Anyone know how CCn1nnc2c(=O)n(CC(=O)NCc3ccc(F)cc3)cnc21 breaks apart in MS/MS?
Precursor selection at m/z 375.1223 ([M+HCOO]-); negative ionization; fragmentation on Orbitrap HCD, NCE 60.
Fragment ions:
41.9980 267 CNO-
44.9977 303
83.0244 198
94.0404 613
107.0119 503
108.0323 244
108.0560 224
120.0196 685
122.0717 443
136.0509 531
164.0569 999 C6H6N5O-
178.0726 487 C7H8N5O-
